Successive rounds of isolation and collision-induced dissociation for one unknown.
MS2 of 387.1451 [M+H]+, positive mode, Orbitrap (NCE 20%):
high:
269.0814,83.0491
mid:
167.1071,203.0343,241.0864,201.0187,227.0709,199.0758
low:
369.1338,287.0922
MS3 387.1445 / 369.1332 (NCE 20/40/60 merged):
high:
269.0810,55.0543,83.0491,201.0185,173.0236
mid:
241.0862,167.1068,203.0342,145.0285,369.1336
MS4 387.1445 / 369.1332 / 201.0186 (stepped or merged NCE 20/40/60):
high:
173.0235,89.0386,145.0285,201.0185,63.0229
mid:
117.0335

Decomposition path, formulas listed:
C21H23O7+, minus H2O gives C21H21O6+, minus C10H16O2 gives C11H5O4+
Formula: C21H22O7
Class: Phenylpropanoids and polyketides > Coumarins and derivatives > Furanocoumarins
Smiles: CC=C(C)C(=O)OC(COc1c2occc2cc2ccc(=O)oc12)C(C)(C)O
Name: Tomasin
